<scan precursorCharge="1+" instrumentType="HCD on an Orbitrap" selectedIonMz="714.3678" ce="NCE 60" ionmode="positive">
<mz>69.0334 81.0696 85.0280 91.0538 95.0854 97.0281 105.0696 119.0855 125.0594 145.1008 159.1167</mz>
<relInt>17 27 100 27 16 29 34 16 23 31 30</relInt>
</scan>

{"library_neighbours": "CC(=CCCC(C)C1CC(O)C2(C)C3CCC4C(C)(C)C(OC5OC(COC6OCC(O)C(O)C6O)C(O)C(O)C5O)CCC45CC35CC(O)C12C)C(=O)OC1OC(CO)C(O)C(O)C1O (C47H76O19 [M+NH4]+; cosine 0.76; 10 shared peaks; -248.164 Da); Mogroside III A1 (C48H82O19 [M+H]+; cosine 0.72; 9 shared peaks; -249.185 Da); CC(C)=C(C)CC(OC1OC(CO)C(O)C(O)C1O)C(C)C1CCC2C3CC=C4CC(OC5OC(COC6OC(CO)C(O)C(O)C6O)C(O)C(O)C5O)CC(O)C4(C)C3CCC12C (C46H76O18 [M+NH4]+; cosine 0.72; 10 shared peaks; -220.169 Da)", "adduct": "[M+NH4]+", "formula": "C35H52O14", "rdbe": "10", "class": "Steroidal glycosides", "smiles": "CC12CCC(OC3OC(CO)C(O)C(O)C3OC3OC(CO)C(O)C(O)C3O)CC1=CCC1C2CCC2(C)C(C3=CC(=O)OC3)CCC12O", "name": "Xysmalorin", "main_family": "Apocynaceae"}
